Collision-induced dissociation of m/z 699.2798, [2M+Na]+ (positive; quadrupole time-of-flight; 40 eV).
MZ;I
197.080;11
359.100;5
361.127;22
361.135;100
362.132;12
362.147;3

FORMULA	C17H20F2N2O3
